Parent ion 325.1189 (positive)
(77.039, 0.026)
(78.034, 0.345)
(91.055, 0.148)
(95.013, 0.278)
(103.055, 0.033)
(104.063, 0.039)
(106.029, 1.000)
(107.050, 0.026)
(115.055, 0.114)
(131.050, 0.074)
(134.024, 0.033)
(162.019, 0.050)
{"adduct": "[M+H]+", "candidate_formulas": "C18H16N2O4 (+1.9 ppm), C16H21O5P (-3.2 ppm), C13H17ClN6O2 (+4.5 ppm), C19H17FN2S (+6.1 ppm), C13H22F2N2OS2 (-7.8 ppm); 61 CHNOPSFCl formulas within 10 ppm", "formula": "C18H16N2O4", "smiles": "c1ccc(OC)cc1C1(NC(=O)c2ncoc2-c2ccco2)CC1", "instrument": "Bruker timsTOF Pro 2", "collision_energy": "60 eV", "ccs": "175.5"}
